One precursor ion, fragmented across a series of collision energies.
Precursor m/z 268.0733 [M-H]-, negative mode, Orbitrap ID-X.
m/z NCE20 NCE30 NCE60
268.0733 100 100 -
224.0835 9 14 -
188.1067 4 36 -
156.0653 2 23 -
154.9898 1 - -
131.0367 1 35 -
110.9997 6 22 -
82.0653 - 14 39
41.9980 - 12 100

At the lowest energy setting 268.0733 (C13H15ClNO3-) is the base peak; at the highest, 41.9980 (CNO-) is.
1. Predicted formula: C13H16ClNO3
2. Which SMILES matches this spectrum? CC(C)CC(NC(=O)c1ccccc1Cl)C(=O)O
